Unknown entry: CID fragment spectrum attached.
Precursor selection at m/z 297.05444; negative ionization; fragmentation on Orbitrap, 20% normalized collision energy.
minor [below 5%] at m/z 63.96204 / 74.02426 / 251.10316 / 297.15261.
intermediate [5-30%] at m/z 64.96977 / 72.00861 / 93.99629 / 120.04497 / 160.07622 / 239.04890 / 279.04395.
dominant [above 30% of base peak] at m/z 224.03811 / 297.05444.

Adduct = [M-H]-
Formula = C12H14N2O5S
Groups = carboxylic acid, amide, sulfonamide, benzene ring
Smiles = O=C(O)CNS(=O)(=O)C1CN(C(=O)c2ccccc2)C1
